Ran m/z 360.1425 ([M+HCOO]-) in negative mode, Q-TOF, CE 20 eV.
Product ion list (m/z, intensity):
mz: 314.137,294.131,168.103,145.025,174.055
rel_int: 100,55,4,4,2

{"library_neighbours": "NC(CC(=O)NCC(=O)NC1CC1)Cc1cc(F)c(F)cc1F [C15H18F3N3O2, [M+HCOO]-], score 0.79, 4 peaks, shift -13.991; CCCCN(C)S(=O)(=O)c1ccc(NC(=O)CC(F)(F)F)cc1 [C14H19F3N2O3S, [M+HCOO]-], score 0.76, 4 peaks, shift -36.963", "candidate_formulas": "C16H20F3NO2 (-1.0 ppm), C9H23FN5O4P (-9.1 ppm), C10H23ClFN5O3 (-9.7 ppm); 35 CHNOPSFCl formulas within 10 ppm", "formula": "C16H20F3NO2", "groups": "amide, alcohol, benzene ring, aryl fluoride", "smiles": "FC(F)c1cccc(C(=O)NCC2CCCC(CO)C2)c1F"}
